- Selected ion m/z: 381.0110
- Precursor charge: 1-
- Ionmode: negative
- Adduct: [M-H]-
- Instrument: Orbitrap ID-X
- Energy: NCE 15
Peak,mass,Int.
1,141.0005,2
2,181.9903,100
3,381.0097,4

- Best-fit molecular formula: C16H12ClFN2O4S
- Ring/double-bond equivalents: 11
- Enter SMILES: CC(C(=O)Nc1ccc(F)c(Cl)c1)N1C(=O)c2ccccc2S1(=O)=O
